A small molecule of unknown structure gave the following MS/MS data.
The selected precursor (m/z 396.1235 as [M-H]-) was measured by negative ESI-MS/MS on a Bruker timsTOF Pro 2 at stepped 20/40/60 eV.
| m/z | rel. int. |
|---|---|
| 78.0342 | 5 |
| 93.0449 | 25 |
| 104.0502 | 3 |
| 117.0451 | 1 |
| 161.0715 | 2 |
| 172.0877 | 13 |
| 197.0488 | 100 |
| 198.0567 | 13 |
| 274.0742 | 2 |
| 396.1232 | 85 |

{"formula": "C20H20ClN5O2", "smiles": "CCc1c(C(=O)Nc2ccc(Cl)c(C(=O)N(C)C)c2)cnn1-c1ccccn1"}
